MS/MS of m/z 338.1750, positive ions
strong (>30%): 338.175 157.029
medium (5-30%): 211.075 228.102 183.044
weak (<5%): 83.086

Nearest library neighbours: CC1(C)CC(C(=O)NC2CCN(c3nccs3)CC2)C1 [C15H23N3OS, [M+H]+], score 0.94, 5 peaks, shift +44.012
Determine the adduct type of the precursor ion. [M+H]+
Formula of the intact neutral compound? C16H24ClN5O
Assign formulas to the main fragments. 228.102 C9H15ClN5+; 211.075 C9H12ClN4+; 157.029 C5H6ClN4+
What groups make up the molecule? amide; piperidine; pyrimidine; aryl chloride
Translate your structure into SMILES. Nc1ncnc(N2CCC(NC(=O)CC3CCCC3)CC2)c1Cl
Which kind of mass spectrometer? Bruker timsTOF Pro 2
Collision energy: stepped 20/40/60 eV
Collision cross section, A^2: 181.3
